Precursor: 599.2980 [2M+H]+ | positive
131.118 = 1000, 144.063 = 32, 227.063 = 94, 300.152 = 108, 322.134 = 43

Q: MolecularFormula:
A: C14H19F2N3O2
Q: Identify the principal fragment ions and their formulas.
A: 131.118 C6H15N2O+
Q: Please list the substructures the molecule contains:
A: amide; urea; benzene ring; aryl fluoride
Q: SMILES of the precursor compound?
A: CC(C)CNC(=O)CNC(=O)NCc1cc(F)ccc1F
Q: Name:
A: 2-({[(2,5-difluorophenyl)methyl]carbamoyl}amino)-N-(2-methylpropyl)acetamide
Q: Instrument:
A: Bruker timsTOF Pro 2
Q: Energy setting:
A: 40 eV
Q: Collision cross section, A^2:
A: 235.3
